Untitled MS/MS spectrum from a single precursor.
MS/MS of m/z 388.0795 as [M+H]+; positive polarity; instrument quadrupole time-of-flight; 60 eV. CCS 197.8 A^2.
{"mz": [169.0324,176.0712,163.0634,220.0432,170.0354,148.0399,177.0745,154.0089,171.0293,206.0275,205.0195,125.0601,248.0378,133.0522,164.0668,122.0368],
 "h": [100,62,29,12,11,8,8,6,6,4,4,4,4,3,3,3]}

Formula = C18H17N3O3S2
Smiles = COc1ccc(-c2nc(C(=O)Nc3nc4c(s3)CCC4)cs2)cc1OC
Name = N-{4H,5H,6H-cyclopenta[d][1,3]thiazol-2-yl}-2-(3,4-dimethoxyphenyl)-1,3-thiazole-4-carboxamide
